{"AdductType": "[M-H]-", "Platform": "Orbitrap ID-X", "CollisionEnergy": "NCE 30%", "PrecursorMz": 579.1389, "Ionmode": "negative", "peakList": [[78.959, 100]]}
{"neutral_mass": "580.1483", "formula": "C23H26FN6O9P", "diagnostic_ions": "78.959 = metaphosphate", "class": "Aniline and substituted anilines", "groups": "lactam, methoxy, aniline nitrogen, phosphate, benzene ring, pyridine, pyrimidine", "smiles": "COc1cc(Nc2ncc(F)c(Nc3ccc4c(n3)N(COP(=O)(O)O)C(=O)C(C)(C)O4)n2)cc(OC)c1OC", "name": "Fostamatinib"}
